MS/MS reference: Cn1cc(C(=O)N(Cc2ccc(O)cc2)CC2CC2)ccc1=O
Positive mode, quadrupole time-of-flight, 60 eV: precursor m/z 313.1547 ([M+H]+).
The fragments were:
77.0395:30[C6H5+] 78.0353:8[C5H4N+] 80.0501:14[C5H6N+] 81.0586:7[C5H7N+] 84.0450:12 92.0501:5[C6H6N+] 95.0134:7 107.0498:100[C7H7O+] 108.0463:44[C6H6NO+] 109.0529:52[C6H7NO+] 110.0605:35[C6H8NO+] 122.0241:7[C6H4NO2+] 135.0562:8[C7H7N2O+] 136.0403:14[C7H6NO2+] 138.0554:27[C7H8NO2+] 150.0423:6[C7H6N2O2+] 153.0664:31[C7H9N2O2+] 164.0583:6[C8H8N2O2+] 165.0664:7[C8H9N2O2+] 177.0667:7[C9H9N2O2+]
Ion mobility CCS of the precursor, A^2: 177.5
